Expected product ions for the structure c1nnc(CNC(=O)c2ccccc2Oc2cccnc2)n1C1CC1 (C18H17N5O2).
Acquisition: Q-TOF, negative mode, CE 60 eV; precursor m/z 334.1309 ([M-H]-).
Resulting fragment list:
peak_mz	rel_int %	annotation
68.025	4	C2H2N3-
81.046	100
92.025	18	C4H2N3-
93.034	59	C6H5O-
93.045	41	C5H5N2-
94.030	5	C5H4NO-
116.051	6	C8H6N-
118.029	2	C7H4NO-
119.061	2
121.040	3
132.032	5
144.057	4
172.064	6
174.078	29
175.086	3
197.073	5	C12H9N2O-
CCS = 174.5
